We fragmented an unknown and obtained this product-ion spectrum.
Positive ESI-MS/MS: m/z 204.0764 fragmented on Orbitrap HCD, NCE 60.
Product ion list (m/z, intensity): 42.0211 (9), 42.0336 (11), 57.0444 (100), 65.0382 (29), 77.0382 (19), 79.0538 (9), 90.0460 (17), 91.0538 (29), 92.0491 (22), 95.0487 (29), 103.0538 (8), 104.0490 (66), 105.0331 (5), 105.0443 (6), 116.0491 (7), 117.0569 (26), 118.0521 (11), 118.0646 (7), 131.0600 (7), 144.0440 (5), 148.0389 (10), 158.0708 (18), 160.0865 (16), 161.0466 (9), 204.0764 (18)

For [M+H]+ the neutral molecule weighs 204.0764 - 1.0073 = 203.0691.
Got 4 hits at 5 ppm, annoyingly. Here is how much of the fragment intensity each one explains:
C7H13ClF3N +1.3 ppm, 0%
C10H9N3O2 -1.7 ppm, 100%
C5H10ClN7 +2.5 ppm, 31%
C5H9F4N3O +4.7 ppm, 50%
Result: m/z 158.0708 explained (C9H8N3+, C10H9N3O2); not explained (C5H9F4N3O).
C10H9N3O2 is favoured by the fragmentation data (-1.7 ppm; RDBE 8).
How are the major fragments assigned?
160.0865 C9H10N3+, loss of carbon dioxide (CO2)
158.0708 C9H8N3+, loss of formic acid (or H2O + CO) (CH2O2)
105.0331 C7H5O+, loss of C3H5N3O; benzoyl
95.0487 C6H7O+, loss of C4H3N3O
79.0538 C6H7+, loss of C4H3N3O2
77.0382 C6H5+, loss of C4H5N3O2; phenyl
Substructure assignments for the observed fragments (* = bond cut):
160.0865 *c1ccc(-c2ncnn2C)cc1
158.0708 *c1ccc(-c2ncnn2C)cc1
105.0331 *C(=O)c1ccc(*)cc1
79.0538 *c1ccc(*)cc1
In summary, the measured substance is c1cc(C(=O)O)ccc1-c1ncnn1C, of composition C10H9N3O2.
